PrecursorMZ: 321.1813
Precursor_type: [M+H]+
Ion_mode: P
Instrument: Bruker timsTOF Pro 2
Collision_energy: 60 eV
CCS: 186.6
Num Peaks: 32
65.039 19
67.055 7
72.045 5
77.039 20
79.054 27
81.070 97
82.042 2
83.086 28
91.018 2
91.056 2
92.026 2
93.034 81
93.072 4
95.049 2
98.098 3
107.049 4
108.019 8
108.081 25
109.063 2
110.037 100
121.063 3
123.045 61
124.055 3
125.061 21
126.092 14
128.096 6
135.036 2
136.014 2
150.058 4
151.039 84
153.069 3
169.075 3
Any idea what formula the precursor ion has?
C17H25N2O4+
m/z 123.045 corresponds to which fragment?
C7H7O2+
Neutral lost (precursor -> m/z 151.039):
C9H18N2O
Deduce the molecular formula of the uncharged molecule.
C17H24N2O4
How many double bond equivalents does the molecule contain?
7
What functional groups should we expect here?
amide, methoxy, benzene ring
Structure, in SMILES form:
CCOc1ccc(C(=O)NC2CCC(C(N)=O)CC2)cc1OC
